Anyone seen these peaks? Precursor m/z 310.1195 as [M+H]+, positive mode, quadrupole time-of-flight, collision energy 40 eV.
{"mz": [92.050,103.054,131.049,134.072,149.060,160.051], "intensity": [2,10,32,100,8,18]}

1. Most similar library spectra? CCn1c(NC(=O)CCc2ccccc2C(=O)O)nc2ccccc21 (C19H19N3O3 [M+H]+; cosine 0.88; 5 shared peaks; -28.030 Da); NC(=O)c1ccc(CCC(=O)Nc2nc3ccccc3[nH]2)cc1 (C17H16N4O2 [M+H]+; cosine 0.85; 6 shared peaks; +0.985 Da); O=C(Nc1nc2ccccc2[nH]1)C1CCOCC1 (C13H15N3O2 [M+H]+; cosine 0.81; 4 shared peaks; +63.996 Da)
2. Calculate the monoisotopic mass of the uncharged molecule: 309.1113
3. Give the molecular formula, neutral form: C17H15N3O3
4. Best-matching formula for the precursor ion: C17H16N3O3+
5. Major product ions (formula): 160.051 C8H6N3O+, 149.060 C9H9O2+, 134.072 C7H8N3+, 131.049 C9H7O+, 103.054 C8H7+
6. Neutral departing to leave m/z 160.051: C9H10O2
7. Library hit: 2-{2-[(1H-1,3-benzodiazol-2-yl)carbamoyl]ethyl}benzoic acid
8. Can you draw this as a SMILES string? O=C(CCc1ccccc1C(=O)O)Nc1nc2ccccc2[nH]1
